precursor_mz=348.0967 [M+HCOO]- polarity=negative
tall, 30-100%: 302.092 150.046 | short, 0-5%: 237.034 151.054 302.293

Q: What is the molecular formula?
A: C13H13F4N3O
Q: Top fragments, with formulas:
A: 302.092 C13H12F4N3O-, 150.046 C7H5FN3-
Q: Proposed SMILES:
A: CC(C)(CC(=O)Nc1n[nH]c2cc(F)ccc12)C(F)(F)F
Q: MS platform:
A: Bruker timsTOF Pro 2
Q: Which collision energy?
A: 20 eV
Q: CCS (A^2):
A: 177.7
